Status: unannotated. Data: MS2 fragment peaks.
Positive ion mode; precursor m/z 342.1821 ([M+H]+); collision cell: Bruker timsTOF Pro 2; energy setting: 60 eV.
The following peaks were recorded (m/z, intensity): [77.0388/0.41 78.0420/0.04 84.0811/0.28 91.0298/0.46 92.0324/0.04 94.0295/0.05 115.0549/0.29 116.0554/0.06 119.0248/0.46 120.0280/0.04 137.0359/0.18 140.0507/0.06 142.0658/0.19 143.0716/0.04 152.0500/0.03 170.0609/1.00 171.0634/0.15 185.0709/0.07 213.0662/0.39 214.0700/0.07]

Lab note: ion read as [M+H]+, so M = 342.1821 - 1.0073 = 341.1748 Da.
The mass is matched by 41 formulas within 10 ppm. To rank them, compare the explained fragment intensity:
C19H23N3O3 +2.6 ppm, 89%
C12H20FN9O2 +7.1 ppm, 69%
C13H24N7O2P +5.6 ppm, 68%
C14H24ClN7O +5.1 ppm, 62%
Fragment-based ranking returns C19H23N3O3; error = +2.6 ppm, RDBE = 10.
Fragment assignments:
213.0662 C12H9N2O2+, loss of C7H15NO
170.0609 C11H8NO+, loss of C8H16N2O2
119.0248 C6H3N2O+, loss of C13H21NO2
91.0298 C5H3N2+, loss of C14H21NO3
77.0388 C6H5+, loss of C13H19N3O3; phenyl
Give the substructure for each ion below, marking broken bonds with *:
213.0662 *C(=O)Nc1cccc(Oc2ccccc2)n1
170.0609 *c1cccc(Oc2ccccc2)n1
119.0248 *C(=O)Nc1cccc(*)n1
91.0298 *Nc1cccc(*)n1
Answer: 4-ethoxy-N-(6-phenoxypyridin-2-yl)piperidine-1-carboxamide; C19H23N3O3; N1(C(=O)Nc2cccc(Oc3ccccc3)n2)CCC(OCC)CC1
